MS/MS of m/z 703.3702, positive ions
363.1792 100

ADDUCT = [2M+Na]+
NEUTRAL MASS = 340.1899
FORMULA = C19H24N4O2
PRECURSOR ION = C38H48N8NaO4+
INSTRUMENT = Bruker timsTOF Pro 2
COLLISION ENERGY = 20/40/60 eV combined
CCS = 279.6
